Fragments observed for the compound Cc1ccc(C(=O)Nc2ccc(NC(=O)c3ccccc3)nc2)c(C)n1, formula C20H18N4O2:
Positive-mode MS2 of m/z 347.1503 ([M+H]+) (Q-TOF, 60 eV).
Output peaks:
mz,intensity
77.0388,100
79.0545,4
105.0337,51
106.0656,13
130.0660,6
131.0694,5
133.0763,10
144.0812,6
156.0684,9
158.0845,5
171.0916,10
182.0762,7
183.0799,8
197.0951,7
198.1020,9
226.0990,6
CCS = 194.1
